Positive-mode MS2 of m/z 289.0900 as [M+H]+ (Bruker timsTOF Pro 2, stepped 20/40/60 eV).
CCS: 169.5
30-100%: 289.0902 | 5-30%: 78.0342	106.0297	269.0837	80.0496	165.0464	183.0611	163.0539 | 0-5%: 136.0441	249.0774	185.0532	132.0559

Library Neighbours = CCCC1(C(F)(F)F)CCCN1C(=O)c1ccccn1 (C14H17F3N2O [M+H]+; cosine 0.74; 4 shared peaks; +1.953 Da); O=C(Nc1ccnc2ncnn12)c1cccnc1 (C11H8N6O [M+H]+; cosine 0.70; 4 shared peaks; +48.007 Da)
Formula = C14H10F2N4O
Neutral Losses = FH (hydrogen fluoride) to 269.0837
Groups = amide, benzene ring, pyridine, imidazole
Name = N-[2-(difluoromethyl)-1H-1,3-benzodiazol-5-yl]pyridine-3-carboxamide
Smiles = O=C(Nc1ccc2[nH]c(C(F)F)nc2c1)c1cccnc1
